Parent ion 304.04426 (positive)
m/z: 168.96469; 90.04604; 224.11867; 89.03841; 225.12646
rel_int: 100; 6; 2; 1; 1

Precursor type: [M+H]+. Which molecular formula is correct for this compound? C14H14BrN3. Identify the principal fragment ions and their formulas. 168.96469 C7H6Br+; 90.04604 C7H6+. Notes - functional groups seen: benzene ring; pyrimidine; aryl bromide. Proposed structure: Brc1ccc(CNc2cc(C3CC3)ncn2)cc1. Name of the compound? N-[(4-bromophenyl)methyl]-6-cyclopropylpyrimidin-4-amine. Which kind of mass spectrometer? Orbitrap ID-X. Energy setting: 60% (normalized).
